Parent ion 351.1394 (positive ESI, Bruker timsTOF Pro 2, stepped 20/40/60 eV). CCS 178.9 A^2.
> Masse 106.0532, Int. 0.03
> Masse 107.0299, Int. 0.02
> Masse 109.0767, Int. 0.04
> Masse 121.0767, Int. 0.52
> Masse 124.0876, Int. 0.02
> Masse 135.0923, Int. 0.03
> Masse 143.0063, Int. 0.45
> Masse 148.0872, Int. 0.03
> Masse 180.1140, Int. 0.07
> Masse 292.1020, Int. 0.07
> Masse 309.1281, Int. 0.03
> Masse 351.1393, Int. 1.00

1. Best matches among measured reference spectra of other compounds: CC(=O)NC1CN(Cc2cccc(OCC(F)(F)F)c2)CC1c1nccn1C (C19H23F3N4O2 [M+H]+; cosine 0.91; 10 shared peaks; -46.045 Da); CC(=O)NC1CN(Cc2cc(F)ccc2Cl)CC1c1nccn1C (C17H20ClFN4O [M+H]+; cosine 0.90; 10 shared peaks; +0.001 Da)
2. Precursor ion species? [M+H]+
3. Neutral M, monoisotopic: 350.1310
4. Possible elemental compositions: C14H21ClF2N4O2 (0.0 ppm), C17H20ClFN4O (+3.3 ppm), C11H25Cl2FN4O3 (+9.6 ppm); 80 CHNOPSFCl formulas within 10 ppm
5. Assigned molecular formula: C17H20ClFN4O
6. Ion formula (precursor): C17H21ClFN4O+
7. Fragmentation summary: 292.1020 C15H16ClFN3+; 180.1140 C9H14N3O+; 143.0063 C7H5ClF+
8. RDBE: 9
9. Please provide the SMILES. CC(=O)NC1CN(Cc2ccc(Cl)cc2F)CC1c1nccn1C
